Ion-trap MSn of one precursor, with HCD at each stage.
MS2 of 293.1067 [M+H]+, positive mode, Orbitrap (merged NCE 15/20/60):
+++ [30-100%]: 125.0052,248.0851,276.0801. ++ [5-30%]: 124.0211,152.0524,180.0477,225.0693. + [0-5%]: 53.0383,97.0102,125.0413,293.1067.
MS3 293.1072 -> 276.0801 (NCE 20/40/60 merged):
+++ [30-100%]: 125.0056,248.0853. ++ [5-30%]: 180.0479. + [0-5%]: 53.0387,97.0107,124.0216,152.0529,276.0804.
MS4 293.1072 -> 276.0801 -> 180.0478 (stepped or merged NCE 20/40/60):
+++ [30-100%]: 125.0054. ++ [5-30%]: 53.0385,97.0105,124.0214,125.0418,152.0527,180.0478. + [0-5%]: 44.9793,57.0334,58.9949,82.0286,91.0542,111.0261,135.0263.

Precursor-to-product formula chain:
C13H17N4O2S+ -(H3N)-> C13H14N3O2S+ -(C4H4N2O)-> C9H10NOS+
1. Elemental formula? C13H16N4O2S
2. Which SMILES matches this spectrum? Cc1csc(C(=O)NC(C)(Cn2cccn2)C(N)=O)c1
